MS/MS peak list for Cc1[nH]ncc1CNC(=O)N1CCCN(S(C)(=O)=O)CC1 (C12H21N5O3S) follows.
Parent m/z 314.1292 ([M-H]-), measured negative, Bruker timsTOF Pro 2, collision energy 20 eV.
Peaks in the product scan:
"m/z","int"
"177.0703","1.00"
"220.0759","0.73"
"271.1235","0.07"
"314.1299","0.05"
